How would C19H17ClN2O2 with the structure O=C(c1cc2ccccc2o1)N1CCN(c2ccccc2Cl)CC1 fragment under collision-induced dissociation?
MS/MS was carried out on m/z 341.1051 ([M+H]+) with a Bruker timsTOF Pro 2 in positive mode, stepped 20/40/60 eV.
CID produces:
s [30-100%] at m/z 341.106 [C19H18ClN2O2+], 145.029 [C9H5O2+], 89.039 [C7H5+].
m [5-30%] at m/z 298.064 [C17H13ClNO2+], 214.087 [C13H12NO2+], 188.071 [C11H10NO2+].
CCS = 182.7
